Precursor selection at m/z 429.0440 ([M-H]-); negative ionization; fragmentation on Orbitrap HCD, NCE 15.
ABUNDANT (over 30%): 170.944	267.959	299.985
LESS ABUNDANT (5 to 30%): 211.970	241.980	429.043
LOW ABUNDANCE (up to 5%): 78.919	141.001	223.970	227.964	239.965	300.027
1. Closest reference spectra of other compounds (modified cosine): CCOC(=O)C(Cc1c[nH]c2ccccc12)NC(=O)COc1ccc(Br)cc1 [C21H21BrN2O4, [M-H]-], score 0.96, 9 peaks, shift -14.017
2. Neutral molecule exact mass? 430.0528
3. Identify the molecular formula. C20H19BrN2O4
4. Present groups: ester, amide, methoxy, benzene ring, indole, aryl bromide
5. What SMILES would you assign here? COC(=O)C(Cc1c[nH]c2ccccc12)NC(=O)COc1ccc(Br)cc1
